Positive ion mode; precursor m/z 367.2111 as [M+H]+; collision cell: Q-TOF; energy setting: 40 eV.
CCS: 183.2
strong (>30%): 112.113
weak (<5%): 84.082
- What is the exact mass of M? 366.2031
- Candidate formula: C19H25F3N4
- Write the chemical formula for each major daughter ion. 112.113 C7H14N+
- Anyone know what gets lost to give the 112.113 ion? C12H12F3N3
- Write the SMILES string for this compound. CN1CCCCC1CN1CCN(c2ccc(C(F)(F)F)cc2C#N)CC1
